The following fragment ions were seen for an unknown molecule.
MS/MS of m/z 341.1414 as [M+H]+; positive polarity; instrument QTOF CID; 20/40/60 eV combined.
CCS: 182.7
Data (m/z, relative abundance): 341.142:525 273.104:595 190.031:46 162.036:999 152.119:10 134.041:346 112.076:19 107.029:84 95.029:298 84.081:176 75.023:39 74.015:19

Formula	C18H17FN4O2
Smiles	O=C(c1cc(-c2cccc(F)c2)no1)N1CCCC(n2cccn2)C1
